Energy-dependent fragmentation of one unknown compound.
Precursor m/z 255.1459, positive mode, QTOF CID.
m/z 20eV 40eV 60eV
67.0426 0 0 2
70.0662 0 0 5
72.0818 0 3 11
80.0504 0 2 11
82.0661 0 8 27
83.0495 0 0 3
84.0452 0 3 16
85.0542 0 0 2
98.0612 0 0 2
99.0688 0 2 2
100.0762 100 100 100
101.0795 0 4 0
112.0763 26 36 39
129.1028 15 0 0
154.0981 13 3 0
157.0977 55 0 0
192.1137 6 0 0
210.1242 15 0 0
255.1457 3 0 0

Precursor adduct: [M+H]+
Which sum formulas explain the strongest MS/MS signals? 210.1242 C10H16N3O2+; 157.0977 C7H13N2O2+; 154.0981 C7H12N3O+; 129.1028 C6H13N2O+; 112.0763 C6H10NO+; 100.0762 C5H10NO+; 84.0452 C4H6NO+; 82.0661 C5H8N+
MolecularFormula: C11H18N4O3
Structure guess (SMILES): CCc1nc(CN2CCOC(C)C2C(N)=O)no1
